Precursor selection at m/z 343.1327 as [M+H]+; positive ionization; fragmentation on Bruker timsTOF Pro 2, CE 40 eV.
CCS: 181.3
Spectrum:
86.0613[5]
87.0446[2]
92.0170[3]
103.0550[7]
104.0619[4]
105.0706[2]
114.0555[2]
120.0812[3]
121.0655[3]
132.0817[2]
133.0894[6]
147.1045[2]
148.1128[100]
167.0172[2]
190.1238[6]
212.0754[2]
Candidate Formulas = C15H22N2O5S (+1.4 ppm), C12H23FN2O6S (-1.9 ppm), C13H24FO7P (+3.1 ppm), C11H15F5N6O (+7.8 ppm); 75 CHNOPSFCl formulas within 10 ppm
Formula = C15H22N2O5S
Smiles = CC(NC(=O)C(C)(C)C(=O)O)c1ccc(S(=O)(=O)N(C)C)cc1
